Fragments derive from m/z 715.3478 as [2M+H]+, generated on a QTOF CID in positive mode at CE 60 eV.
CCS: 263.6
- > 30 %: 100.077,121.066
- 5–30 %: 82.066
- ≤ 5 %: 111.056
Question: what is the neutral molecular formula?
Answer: C19H23N3O4
Question: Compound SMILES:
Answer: COc1ccccc1CC(=O)N1CCOC(C)C1c1nc(C2CC2)no1
